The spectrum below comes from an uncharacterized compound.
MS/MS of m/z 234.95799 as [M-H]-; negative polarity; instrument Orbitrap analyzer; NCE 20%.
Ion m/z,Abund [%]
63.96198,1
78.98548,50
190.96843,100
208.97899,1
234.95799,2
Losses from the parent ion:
CO2 (carbon dioxide) to 190.96843
Provide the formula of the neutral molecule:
C6H5ClN2O4S
Can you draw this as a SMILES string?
c1(Cl)cnc(S(C)(=O)=O)nc1C(=O)O
